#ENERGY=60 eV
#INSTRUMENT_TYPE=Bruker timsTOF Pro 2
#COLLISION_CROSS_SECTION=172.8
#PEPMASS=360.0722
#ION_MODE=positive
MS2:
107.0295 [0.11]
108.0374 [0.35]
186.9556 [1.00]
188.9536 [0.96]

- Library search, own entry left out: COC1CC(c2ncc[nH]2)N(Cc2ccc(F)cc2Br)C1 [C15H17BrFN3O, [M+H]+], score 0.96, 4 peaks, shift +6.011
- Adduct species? [M+H]+
- Molecular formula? C14H19BrFN3O2
- Moieties: amide; tertiary amine; benzene ring; aryl fluoride; aryl bromide
- Structure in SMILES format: CC(=O)NCCNC(=O)CN(C)Cc1cc(Br)ccc1F
- Chemical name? 2-{[(5-bromo-2-fluorophenyl)methyl](methyl)amino}-N-(2-acetamidoethyl)acetamide
